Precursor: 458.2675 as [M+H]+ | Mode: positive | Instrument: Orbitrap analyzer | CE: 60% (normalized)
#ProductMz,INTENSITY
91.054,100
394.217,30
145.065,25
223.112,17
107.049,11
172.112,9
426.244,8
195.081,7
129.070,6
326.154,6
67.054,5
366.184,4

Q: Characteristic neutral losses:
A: CH4O (methanol) to 426.244
Q: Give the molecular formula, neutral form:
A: C30H35NO3
Q: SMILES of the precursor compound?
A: COC(OC)C1CCN(c2ccc(C3c4ccc(O)cc4CCC3c3ccccc3)cc2)CC1
